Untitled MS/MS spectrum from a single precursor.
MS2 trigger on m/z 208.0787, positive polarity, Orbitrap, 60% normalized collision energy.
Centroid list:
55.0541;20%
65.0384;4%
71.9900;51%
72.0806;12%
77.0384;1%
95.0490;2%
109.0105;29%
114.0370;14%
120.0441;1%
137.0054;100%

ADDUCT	[M+H]+
NEUTRAL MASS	207.0718
FORMULA	C11H13NOS
RDBE	6
CLASS	Benzenoids > Phenols > 1-hydroxy-4-unsubstituted benzenoids
NAME	K-Ras-IN-1
SMILES	Oc1ccccc1C(=S)N1CCCC1
